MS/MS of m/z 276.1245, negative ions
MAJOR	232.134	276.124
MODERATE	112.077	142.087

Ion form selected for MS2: [M-H]-. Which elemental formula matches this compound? C15H19NO4. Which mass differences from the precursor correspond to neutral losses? CO2 (carbon dioxide) to 232.134. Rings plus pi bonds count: 7. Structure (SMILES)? O=C(CC1CCOCC1)NCc1ccc(C(=O)O)cc1. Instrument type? Bruker timsTOF Pro 2. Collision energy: stepped 20/40/60 eV. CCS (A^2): 184.5.
